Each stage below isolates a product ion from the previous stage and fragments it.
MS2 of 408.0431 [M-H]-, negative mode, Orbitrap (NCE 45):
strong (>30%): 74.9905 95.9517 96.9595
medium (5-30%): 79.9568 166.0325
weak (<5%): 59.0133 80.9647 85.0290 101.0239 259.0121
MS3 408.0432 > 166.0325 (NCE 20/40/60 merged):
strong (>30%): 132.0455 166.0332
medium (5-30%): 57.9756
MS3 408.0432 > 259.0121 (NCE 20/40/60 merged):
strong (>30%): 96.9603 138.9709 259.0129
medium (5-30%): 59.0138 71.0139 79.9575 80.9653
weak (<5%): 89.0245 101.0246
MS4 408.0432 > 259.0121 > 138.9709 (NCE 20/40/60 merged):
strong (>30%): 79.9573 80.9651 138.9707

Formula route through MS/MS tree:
C14H18NO9S2- -(C6H10O8S)-> C8H8NOS-
Q: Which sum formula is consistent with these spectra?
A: C14H19NO9S2
Q: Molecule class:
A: Organic oxygen compounds / Organooxygen compounds
Q: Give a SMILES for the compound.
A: O=S(=O)(O)ON=C(Cc1ccccc1)SC1OC(CO)C(O)C(O)C1O
Q: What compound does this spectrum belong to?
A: Glucotropaeolin
Q: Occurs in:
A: Lepidium sativum, Lepidium meyenii, Vasconcellea chilensis and 22 more
